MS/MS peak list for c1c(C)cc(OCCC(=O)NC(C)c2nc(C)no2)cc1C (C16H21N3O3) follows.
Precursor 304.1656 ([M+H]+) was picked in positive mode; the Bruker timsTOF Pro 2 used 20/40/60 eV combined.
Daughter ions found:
strong (>30%): 185.1081 177.0920 [C11H13O2+] 135.0812 [C9H11O+] 105.0701 [C8H9+]
medium (5-30%): 170.0836 169.0769 168.0803 167.0744 144.0809 [C10H10N+] 143.0735 123.0807 [C8H11O+] 117.0703 [C9H9+] 115.0546 [C9H7+] 111.0561 [C5H7N2O+] 109.0288 107.0861 [C8H11+] 103.0544 [C8H7+] 91.0544 [C7H7+] 79.0544 [C6H7+] 77.0389 [C6H5+]
Ion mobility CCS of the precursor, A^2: 171.1
